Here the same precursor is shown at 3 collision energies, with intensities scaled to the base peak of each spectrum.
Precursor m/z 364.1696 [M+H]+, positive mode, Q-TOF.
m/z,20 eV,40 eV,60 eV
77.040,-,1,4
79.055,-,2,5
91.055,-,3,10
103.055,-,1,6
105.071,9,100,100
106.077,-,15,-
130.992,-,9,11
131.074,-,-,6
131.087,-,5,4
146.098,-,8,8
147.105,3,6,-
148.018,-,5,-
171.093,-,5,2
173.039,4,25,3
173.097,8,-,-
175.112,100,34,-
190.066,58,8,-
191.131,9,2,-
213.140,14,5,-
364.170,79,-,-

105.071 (C8H9+) becomes the base peak at high energy, while 175.112 (C12H15O+) holds that role at low energy.
Assign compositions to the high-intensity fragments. 175.112 C12H15O+, 130.992 C3H3N2O2S+, 105.071 C8H9+. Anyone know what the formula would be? C18H25N3O3S. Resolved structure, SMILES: Cc1ccc(C2OCCCC2NS(=O)(=O)c2cn(C(C)C)cn2)cc1.
